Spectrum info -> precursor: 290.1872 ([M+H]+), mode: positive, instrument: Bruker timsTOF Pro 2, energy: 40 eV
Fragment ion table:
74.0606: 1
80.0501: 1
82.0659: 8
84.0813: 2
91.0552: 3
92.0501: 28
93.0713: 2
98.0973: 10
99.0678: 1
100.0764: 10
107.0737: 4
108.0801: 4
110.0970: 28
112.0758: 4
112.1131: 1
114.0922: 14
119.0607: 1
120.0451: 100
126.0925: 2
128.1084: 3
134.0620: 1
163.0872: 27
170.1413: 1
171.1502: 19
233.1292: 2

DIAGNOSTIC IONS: 100.0764 = methylene-morpholinium
FORMULA: C16H23N3O2
SMILES: CCN1CCC2C(C1)OCCN2C(=O)Cc1cccnc1
NAME: 1-{6-ethyl-octahydro-1H-pyrido[3,4-b][1,4]oxazin-1-yl}-2-(pyridin-3-yl)ethan-1-one
